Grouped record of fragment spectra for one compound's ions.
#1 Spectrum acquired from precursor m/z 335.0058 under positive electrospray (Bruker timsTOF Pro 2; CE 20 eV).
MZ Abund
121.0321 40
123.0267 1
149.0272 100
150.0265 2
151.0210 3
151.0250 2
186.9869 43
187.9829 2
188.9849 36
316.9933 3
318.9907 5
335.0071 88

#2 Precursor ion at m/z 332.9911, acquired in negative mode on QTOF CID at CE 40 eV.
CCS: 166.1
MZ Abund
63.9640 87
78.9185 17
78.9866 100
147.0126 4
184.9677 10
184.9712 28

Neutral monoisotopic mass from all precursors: 333.9985 from 335.0058 as [M+H]+, 333.9984 from 332.9911 as [M-H]-.
Elemental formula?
C11H15BrN2O3S
Determine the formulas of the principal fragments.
from the [M+H]+ precursor, 186.9869 C6H8BrN2+, 149.0272 C5H9O3S+, 121.0321 C4H9O2S+
Putative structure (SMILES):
Cc1nc(NC(=O)CCCS(C)(=O)=O)ccc1Br
Name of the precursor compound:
N-(5-bromo-6-methylpyridin-2-yl)-4-methanesulfonylbutanamide
